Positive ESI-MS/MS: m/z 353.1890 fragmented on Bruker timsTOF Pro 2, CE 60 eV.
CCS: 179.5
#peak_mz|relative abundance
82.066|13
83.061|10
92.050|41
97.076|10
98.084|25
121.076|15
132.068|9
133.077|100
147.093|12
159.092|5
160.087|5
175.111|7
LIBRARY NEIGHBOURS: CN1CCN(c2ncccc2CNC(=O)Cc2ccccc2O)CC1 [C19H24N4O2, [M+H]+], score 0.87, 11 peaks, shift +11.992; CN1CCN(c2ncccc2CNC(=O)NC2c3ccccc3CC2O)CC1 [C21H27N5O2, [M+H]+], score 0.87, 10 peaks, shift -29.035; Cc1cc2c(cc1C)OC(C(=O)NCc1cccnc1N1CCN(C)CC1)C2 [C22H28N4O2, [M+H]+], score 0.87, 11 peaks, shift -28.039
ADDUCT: [M+H]+
NEUTRAL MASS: 352.1812
CANDIDATE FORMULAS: C19H21FN6 (+1.6 ppm), C19H29O4P (+3.9 ppm), C13H25F5N2O3 (+9.1 ppm); 47 CHNOPSFCl formulas within 10 ppm
FORMULA: C19H21FN6
FRAGMENTS: 147.093 C9H11N2+, 133.077 C8H9N2+, 121.076 C7H9N2+, 98.084 C5H10N2+, 97.076 C5H9N2+, 92.050 C6H6N+, 83.061 C4H7N2+, 82.066 C5H8N+
NAME: 8-fluoro-N-{[2-(4-methylpiperazin-1-yl)pyridin-3-yl]methyl}quinazolin-4-amine
SMILES: c1cc(F)c2ncnc(NCc3cccnc3N3CCN(C)CC3)c2c1
